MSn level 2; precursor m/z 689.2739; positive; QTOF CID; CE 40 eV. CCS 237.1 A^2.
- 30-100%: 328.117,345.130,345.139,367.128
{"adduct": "[2M+H]+", "formula": "C16H19F3N2O3", "rdbe": "7"}
